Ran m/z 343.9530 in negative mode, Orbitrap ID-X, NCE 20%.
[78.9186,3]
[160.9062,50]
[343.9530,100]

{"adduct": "[M-H]-", "neutral_mass": "344.9605", "formula": "C11H12BrN3OS2", "diagnostic_ions": "78.9186 = bromide", "smiles": "CC(C)(C)c1nnc(NC(=O)c2sccc2Br)s1"}
